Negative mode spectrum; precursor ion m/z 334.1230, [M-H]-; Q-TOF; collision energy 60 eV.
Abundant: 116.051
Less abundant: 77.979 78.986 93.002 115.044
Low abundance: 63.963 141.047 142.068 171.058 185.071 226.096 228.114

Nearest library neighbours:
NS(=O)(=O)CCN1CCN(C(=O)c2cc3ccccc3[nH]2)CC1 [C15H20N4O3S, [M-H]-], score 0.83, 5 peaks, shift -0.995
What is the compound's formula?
C16H21N3O3S
Label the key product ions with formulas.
228.114 C13H14N3O-, 116.051 C8H6N-, 115.044 C8H5N-, 93.002 C2H5O2S-, 78.986 CH3O2S-, 77.979 CH2O2S-, 63.963 O2S-
Unsaturation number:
8
Functional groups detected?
amide; sulfone; tertiary amine; benzene ring; indole; piperazine
Structural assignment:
CS(=O)(=O)CCN1CCN(C(=O)c2cc3ccccc3[nH]2)CC1
